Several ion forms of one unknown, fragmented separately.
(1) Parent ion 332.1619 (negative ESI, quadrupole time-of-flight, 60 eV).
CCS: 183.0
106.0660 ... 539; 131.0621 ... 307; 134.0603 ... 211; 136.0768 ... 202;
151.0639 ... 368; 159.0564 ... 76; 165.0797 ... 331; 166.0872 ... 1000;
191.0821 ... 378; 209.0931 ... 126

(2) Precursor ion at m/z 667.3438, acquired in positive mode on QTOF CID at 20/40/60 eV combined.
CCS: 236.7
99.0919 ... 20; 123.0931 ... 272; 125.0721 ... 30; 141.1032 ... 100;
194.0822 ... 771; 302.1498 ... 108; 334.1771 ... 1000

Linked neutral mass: 333.1692 from 332.1619 as [M-H]-, 333.1683 from 667.3438 as [2M+H]+
Formula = C17H23N3O4
Fragments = from the [2M+H]+ precursor, 334.1771 C17H24N3O4+; 302.1498 C16H20N3O3+; 194.0822 C10H12NO3+; 141.1032 C7H13N2O+; 123.0931 C7H11N2+
Smiles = CCc1[nH]c(C(=O)N2C3CCC2CC(=O)NC3)c(C)c1C(=O)OC
